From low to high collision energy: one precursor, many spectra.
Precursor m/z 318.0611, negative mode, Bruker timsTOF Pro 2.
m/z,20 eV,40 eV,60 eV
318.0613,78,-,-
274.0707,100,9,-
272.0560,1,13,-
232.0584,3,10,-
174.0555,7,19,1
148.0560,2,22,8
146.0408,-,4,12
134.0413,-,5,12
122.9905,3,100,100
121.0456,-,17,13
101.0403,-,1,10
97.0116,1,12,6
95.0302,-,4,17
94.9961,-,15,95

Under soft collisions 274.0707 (C15H13FNOS-) leads; under hard collisions 122.9905 (C6H3OS-) leads.
adduct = [M-H]-
fragments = 274.0707 C15H13FNOS-; 272.0560 C15H11FNOS-; 174.0555 C10H8NO2-; 148.0560 C9H7FN-; 146.0408 C9H5FN-; 134.0413 C8H5FN-; 122.9905 C6H3OS-; 121.0456 C8H6F-
formula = C16H14FNO3S
smiles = c1cc(C(=O)O)c2c(c1F)CCN(C(=O)Cc1ccsc1)C2
